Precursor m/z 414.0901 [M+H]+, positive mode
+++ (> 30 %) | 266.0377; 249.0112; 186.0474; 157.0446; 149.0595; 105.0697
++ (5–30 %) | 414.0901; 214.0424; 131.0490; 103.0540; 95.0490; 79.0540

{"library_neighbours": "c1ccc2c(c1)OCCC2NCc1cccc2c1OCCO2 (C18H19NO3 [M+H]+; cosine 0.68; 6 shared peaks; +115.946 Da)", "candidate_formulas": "C15H19N5O5S2 (+0.2 ppm), C22H17ClFNO4 (-0.5 ppm), C16H20F4NO3PS (-2.3 ppm), C13H10F3N9O4 (+4.9 ppm); 115 CHNOPSFCl formulas within 5 ppm", "formula": "C22H17ClFNO4", "fragments": "266.0377 C13H10ClFNO2+; 249.0112 C13H7ClFO2+; 157.0446 C11H6F+; 149.0595 C9H9O2+; 105.0697 C8H9+", "smiles": "CC(NC(=O)c1cc(Cl)ccc1Oc1ccc(F)cc1)c1ccc(C(=O)O)cc1", "instrument": "Orbitrap ID-X, MSn scans merged into one pseudo-MS2", "collision_energy": "merged NCE 15/20/40/60"}
